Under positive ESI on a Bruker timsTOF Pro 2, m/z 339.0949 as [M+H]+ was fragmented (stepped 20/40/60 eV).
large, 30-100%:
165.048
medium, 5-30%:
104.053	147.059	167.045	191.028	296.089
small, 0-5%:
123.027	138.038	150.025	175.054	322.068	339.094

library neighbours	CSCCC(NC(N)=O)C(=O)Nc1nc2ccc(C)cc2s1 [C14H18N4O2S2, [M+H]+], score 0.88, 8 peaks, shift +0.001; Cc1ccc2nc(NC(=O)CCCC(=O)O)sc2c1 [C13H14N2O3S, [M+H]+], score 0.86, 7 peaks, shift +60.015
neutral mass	338.0871
formula	C14H18N4O2S2
fragments	296.089 C13H18N3OS2+, 191.028 C9H7N2OS+, 165.048 C8H9N2S+, 147.059 C5H11N2OS+, 104.053 C4H10NS+
groups	amide, urea, thioether, benzene ring, thiazole
smiles	CSCCC(NC(N)=O)C(=O)Nc1nc2c(C)cccc2s1
